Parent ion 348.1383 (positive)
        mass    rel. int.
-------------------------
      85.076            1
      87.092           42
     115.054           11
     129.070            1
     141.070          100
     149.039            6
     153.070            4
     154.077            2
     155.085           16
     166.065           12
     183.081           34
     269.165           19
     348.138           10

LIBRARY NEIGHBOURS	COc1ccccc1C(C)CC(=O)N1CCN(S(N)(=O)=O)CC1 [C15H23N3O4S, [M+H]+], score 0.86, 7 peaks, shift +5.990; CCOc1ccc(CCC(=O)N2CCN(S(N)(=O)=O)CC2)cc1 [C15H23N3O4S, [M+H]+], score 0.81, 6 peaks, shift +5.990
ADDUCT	[M+H]+
NEUTRAL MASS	347.1304
FORMULA	C17H21N3O3S
PRECURSOR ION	C17H22N3O3S+
FRAGMENTS	269.165 C17H21N2O+; 183.081 C13H11O+; 155.085 C12H11+; 141.070 C11H9+; 87.092 C4H11N2+
RDBE	9
SMILES	NS(=O)(=O)N1CCN(C(=O)CCc2ccc3ccccc3c2)CC1
INSTRUMENT	Bruker timsTOF Pro 2
COLLISION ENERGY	stepped 20/40/60 eV
CCS	181.5
